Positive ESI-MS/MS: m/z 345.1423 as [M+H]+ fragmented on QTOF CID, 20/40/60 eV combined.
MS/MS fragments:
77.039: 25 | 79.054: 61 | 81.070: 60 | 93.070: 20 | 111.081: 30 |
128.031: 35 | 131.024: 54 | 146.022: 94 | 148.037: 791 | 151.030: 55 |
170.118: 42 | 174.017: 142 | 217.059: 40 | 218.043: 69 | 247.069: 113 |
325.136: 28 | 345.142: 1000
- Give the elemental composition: C16H19F3N2O3
- Best-matching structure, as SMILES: O=C(c1ccncc1C(F)(F)F)N1CCOCC2(CCOCC2)C1
